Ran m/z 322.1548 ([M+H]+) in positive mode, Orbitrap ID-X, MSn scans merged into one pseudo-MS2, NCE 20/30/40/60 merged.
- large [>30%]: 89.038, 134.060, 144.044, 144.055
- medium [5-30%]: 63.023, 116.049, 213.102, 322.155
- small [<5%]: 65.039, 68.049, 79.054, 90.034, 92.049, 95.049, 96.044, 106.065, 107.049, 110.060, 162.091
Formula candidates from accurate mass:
C19H19N3O2 (-0.6 ppm), C11H23N5O4S (+1.4 ppm), C14H19F4N3O (+3.4 ppm), C8H21F2N5O6 (+4.8 ppm); 17 CHNOPSFCl formulas within 5 ppm
Assigned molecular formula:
C19H19N3O2
Elucidated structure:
Cc1ccc(OC2CCN(C(=O)c3ccc4cc[nH]c4c3)C2)nc1
